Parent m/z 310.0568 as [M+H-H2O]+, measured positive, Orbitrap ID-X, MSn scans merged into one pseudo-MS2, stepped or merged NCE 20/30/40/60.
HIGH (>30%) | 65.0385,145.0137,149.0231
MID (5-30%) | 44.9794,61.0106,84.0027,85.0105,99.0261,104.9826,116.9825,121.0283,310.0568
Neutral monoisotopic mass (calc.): 327.0599. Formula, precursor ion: C14H16NO3S2+. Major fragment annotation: 149.0231 C8H5O3+, 145.0137 C6H9S2+, 121.0283 C7H5O2+, 99.0261 C5H7S+, 65.0385 C5H5+. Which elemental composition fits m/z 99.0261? C5H7S+. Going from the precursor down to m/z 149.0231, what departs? C6H11NS2. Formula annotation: C14H17NO4S2. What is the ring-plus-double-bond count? 7. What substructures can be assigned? amide; alcohol; thioether; benzene ring. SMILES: O=C(NCC1(O)CSCCSC1)c1ccc2c(c1)OCO2.
